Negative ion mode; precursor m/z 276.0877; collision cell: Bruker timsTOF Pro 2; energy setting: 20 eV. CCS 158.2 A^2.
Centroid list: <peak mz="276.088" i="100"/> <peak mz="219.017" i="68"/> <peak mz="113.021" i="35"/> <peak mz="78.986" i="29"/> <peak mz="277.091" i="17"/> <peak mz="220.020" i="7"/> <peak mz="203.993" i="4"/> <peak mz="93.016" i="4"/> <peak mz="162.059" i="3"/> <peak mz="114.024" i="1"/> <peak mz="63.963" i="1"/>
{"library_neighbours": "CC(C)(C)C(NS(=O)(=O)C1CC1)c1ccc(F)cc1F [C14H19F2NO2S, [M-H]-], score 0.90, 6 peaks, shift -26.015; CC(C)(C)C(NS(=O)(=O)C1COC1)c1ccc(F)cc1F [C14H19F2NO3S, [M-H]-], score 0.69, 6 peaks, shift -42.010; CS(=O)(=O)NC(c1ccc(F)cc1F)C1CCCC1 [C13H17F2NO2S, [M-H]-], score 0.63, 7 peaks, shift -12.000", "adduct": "[M-H]-", "formula": "C12H17F2NO2S", "fragments": "219.017 C8H7F2NO2S-; 113.021 C6H3F2-; 78.986 CH3O2S-", "rdbe": "4", "smiles": "CC(C)(C)C(NS(C)(=O)=O)c1ccc(F)cc1F"}
